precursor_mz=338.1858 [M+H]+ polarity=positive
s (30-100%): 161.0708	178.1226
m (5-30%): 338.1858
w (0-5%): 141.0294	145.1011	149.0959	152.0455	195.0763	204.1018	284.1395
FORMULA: C20H23N3O2
PRECURSOR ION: C20H24N3O2+
FRAGMENTS: 178.1226 C11H16NO+; 161.0708 C9H9N2O+; 149.0959 C10H13O+
RDBE: 11
SMILES: COc1ccc2c(c1)CCN(C(=O)Nc1ccc3c(n1)CCC3)CC2
INSTRUMENT: Orbitrap ID-X
COLLISION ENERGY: NCE 30
